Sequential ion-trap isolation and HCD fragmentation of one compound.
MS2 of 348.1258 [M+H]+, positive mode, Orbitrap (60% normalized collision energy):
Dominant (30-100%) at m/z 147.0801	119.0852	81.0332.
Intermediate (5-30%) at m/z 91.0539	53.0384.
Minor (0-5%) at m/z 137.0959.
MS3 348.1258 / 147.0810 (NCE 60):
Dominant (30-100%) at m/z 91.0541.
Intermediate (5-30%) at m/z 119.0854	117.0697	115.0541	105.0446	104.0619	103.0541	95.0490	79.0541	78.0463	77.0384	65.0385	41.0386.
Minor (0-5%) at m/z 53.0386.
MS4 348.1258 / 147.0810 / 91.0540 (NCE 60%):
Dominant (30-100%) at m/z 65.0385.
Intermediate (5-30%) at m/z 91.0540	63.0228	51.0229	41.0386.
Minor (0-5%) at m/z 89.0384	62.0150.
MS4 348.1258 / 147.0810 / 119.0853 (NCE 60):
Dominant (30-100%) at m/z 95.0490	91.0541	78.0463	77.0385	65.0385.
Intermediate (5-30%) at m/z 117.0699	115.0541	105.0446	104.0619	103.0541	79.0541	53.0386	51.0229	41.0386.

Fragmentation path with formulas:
C18H22NO4S+, minus C8H11NO3S gives C10H11O+, minus C3H4O gives C7H7+
C18H22NO4S+, minus C8H11NO3S gives C10H11O+, minus CO gives C9H11+
Formula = C18H21NO4S
Smiles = Cc1cc(C)c(C(=O)N2CC(S(=O)(=O)Cc3ccco3)C2)c(C)c1
